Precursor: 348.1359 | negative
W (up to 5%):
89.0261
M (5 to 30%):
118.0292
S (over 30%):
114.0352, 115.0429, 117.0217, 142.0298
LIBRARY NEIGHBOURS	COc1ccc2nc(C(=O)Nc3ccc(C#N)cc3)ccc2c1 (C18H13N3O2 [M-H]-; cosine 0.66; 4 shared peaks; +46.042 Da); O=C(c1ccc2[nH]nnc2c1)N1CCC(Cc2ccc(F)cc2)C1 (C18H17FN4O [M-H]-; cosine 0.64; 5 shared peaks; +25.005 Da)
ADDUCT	[M-H]-
FORMULA	C20H19N3O3
FRAGMENTS	142.0298 C9H4NO-; 117.0217 C7H3NO-; 114.0352 C8H4N-
GROUPS	amide, methoxy, benzene ring, pyridine
SMILES	O=C(Nc1cccc(C(=O)NCC)c1)c1ccc2cc(OC)ccc2n1
INSTRUMENT	Bruker timsTOF Pro 2
COLLISION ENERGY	60 eV
CCS	197.4
